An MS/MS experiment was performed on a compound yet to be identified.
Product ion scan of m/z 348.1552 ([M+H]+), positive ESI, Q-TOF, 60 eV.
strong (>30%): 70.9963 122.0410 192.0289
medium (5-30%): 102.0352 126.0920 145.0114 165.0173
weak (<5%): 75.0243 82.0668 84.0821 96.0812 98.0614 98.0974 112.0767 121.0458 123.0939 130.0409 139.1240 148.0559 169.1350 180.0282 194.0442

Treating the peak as [M+H]+ leaves a neutral of 348.1552 - 1.0073 = 347.1479 Da.
Got 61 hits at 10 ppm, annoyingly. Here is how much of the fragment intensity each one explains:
C18H22FN3OS +3.3 ppm, 100%
C10H18FN9O4 +3.9 ppm, 82%
C15H20F3N3O3 +6.5 ppm, 82%
The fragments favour C18H22FN3OS (+3.3 ppm; RDBE 9).
Diagnostic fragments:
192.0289 C10H7FNS+, loss of C8H16N2O
180.0282 C9H7FNS+, loss of C9H16N2O
169.1350 C9H17N2O+, loss of C9H6FNS
126.0920 C7H12NO+, loss of C11H11FN2S
84.0821 C5H10N+, loss of C13H13FN2OS; tetrahydropyridinium (piperidine type)
Parts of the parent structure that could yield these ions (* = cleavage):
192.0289 *Cc1csc(-c2ccccc2F)n1
180.0282 *c1csc(-c2ccccc2F)n1
169.1350 *CN1CCCC(C(=O)NCC)C1
84.0821 *C1CCCN(*)C1
Conclusion: N-ethyl-1-{[2-(2-fluorophenyl)-1,3-thiazol-4-yl]methyl}piperidine-3-carboxamide, C18H22FN3OS, CCNC(=O)C1CCCN(Cc2csc(-c3ccccc3F)n2)C1.
